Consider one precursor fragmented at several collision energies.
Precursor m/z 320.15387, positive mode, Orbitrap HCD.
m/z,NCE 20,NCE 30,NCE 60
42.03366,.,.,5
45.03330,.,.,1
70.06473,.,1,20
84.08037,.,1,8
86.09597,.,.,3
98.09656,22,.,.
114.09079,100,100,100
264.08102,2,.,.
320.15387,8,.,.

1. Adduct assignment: [M+H]+
2. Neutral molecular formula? C15H21N5OS
3. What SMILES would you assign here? Cc1ccc(-c2nnc(SCCN3CCOCC3)n2N)cc1
